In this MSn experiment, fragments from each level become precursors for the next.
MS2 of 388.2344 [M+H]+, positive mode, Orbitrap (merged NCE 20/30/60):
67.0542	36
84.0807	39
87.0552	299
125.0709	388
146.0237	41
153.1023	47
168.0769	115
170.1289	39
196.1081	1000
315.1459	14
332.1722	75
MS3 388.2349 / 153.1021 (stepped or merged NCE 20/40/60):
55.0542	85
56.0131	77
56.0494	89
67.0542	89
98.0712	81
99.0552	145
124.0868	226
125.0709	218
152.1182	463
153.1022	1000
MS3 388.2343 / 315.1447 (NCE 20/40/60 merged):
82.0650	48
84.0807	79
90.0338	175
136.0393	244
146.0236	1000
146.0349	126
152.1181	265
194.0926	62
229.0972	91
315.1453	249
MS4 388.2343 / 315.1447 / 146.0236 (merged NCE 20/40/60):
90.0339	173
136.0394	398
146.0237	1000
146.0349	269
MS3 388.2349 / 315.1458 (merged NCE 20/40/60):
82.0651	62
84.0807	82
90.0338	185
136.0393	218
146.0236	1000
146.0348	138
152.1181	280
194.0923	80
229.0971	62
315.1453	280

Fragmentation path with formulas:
C20H30N5O3+, minus C12H17N3O2 gives C8H13N2O+
C20H30N5O3+, minus C4H11N gives C16H19N4O3+, minus C8H15N3O gives C8H4NO2+
What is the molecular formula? C20H29N5O3
SMILES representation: C(=O)(Nc1cccc(C(=O)NC(C)(C)C)c1)N1CCC(N2CCNC2=O)CC1
